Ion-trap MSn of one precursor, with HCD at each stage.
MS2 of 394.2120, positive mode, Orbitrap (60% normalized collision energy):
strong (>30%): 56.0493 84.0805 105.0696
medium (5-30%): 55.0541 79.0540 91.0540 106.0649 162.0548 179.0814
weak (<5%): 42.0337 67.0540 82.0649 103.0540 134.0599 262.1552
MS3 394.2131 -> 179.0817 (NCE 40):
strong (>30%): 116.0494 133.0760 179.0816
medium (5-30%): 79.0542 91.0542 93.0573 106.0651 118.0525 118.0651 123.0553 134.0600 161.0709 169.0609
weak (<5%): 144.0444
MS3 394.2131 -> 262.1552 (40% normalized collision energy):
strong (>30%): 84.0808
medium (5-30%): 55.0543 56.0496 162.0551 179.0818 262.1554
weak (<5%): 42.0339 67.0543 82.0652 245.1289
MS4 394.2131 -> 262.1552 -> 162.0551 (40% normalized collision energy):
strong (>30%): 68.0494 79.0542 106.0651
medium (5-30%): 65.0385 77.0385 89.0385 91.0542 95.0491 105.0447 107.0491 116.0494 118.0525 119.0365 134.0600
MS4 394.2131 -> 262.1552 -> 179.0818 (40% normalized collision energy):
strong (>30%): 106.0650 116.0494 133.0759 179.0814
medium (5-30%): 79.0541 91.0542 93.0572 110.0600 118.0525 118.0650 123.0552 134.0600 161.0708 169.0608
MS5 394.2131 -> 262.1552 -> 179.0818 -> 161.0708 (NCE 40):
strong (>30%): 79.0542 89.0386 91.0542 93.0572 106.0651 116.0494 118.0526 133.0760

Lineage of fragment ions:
C23H28N3O3+ -(C14H17NO)-> C9H11N2O2+
C23H28N3O3+ -(C9H8O)-> C14H20N3O2+ -(C5H12N2)-> C9H8NO2+
C23H28N3O3+ -(C9H8O)-> C14H20N3O2+ -(C5H9N)-> C9H11N2O2+ -(H2O)-> C9H9N2O+
{"adduct": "[M+H]+", "formula": "C23H27N3O3", "smiles": "O=C(NC1CCN(C(=O)CCc2ccccc2)CC1)c1cc(C2CC2)[nH]c(=O)c1"}
